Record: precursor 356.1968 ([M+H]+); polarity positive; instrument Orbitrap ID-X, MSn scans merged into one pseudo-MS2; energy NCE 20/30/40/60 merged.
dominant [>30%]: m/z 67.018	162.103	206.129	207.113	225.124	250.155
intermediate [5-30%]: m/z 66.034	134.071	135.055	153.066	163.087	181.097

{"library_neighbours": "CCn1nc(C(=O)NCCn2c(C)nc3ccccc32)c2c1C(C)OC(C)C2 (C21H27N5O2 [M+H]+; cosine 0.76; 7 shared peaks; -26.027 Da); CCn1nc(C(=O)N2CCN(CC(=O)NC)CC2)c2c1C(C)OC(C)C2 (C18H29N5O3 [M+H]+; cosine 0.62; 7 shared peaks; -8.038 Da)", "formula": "C20H25N3O3", "precursor_ion": "C20H26N3O3+", "fragments": "250.155 C13H20N3O2+; 207.113 C11H15N2O2+; 206.129 C11H16N3O+", "groups": "amide; benzene ring; pyrazole", "smiles": "CCn1nc(C(=O)N2CCOc3ccccc3C2)c2c1C(C)OC(C)C2"}
